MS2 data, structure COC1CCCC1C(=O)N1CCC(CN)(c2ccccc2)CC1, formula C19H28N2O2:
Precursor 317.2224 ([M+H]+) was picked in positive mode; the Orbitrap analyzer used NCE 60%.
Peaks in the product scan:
67.0539 100 C5H7+
70.0649 6 C4H8N+
82.0649 8 C5H8N+
91.0540 11 C7H7+
129.0697 15 C10H9+
132.0807 12 C9H10N+
145.1011 8 C11H13+
174.1279 36 C12H16N+
